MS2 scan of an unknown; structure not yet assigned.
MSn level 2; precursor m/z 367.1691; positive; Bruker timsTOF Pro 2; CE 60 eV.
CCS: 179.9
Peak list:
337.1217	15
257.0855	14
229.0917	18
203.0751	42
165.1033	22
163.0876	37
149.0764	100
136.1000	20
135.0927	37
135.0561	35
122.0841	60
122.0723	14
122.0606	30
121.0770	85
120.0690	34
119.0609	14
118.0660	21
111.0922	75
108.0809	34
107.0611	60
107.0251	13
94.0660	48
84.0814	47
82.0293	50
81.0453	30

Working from [M+H]+: M = 367.1691 - 1.0073 = 366.1618 Da.
Of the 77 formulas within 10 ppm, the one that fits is C16H20F2N6O2 (+0.7 ppm, RDBE 9).
Breaking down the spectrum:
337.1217 C14H15F2N6O2+, loss of C2H6
203.0751 C7H9F2N4O+, loss of C9H12N2O
119.0609 C7H7N2+, loss of C9H14F2N4O2
82.0293 C4H4NO+, loss of C12H17F2N5O
81.0453 C4H5N2+, loss of C12H16F2N4O2
Matched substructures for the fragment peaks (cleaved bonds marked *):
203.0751 *N1CCn2c(nn(CC(F)F)c2=O)C1
81.0453 *c1cnc(*)nc1
Pretty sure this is CC(C)(C)c1ncc(C(=O)N2CCn3c(nn(CC(F)F)c3=O)C2)cn1 - formula checks out as C16H20F2N6O2.
